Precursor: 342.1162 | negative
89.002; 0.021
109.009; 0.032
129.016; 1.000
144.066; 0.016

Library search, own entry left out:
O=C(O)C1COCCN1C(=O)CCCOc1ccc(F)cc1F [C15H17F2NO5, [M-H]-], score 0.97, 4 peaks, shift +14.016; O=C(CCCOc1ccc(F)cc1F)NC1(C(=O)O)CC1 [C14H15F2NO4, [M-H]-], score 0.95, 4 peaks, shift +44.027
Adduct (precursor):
[M-H]-
Which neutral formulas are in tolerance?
C16H19F2NO5 (+1.0 ppm), C9H17ClF3N9 (-3.7 ppm), C15H17N7OS (+5.7 ppm); 64 CHNOPSFCl formulas within 10 ppm
Neutral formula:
C16H19F2NO5
Which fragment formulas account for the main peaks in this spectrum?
129.016 C6H3F2O-
Double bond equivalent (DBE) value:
7
Moieties:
carboxylic acid; amide; benzene ring; morpholine; aryl fluoride
Enter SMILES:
O=C(O)CC1CN(C(=O)CCCOc2ccc(F)cc2F)CCO1
Proposed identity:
2-{4-[4-(2,4-difluorophenoxy)butanoyl]morpholin-2-yl}acetic acid
Instrument:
Bruker timsTOF Pro 2
Collision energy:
40 eV
Collision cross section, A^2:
175.3
